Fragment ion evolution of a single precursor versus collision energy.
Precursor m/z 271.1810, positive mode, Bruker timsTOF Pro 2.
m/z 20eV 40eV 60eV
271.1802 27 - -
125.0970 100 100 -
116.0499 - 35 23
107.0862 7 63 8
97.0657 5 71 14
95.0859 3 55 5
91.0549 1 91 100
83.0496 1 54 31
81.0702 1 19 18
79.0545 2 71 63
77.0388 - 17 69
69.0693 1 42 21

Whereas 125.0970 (C8H13O+) is the most intense fragment under gentle conditions, 91.0549 (C7H7+) prevails under harsh ones.
- Adduct: [M+H-2H2O]+
- Proposed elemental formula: C17H26N2O3
- What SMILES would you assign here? C(C)(CCN1CCOCC1)NC(=O)c1ccc(OC)cc1C
